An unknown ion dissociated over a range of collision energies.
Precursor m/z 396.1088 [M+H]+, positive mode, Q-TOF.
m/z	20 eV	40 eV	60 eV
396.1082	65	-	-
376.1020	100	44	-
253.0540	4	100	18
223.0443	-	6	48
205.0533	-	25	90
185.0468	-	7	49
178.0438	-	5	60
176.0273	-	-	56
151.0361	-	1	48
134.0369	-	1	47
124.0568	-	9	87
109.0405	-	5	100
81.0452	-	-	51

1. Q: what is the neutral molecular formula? C17H13F4N5O2
2. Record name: N-(4-fluorophenyl)-1-(6-methoxypyridazin-3-yl)-N-methyl-5-(trifluoromethyl)-1H-pyrazole-4-carboxamide
3. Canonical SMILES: COc1ccc(-n2ncc(C(=O)N(C)c3ccc(F)cc3)c2C(F)(F)F)nn1
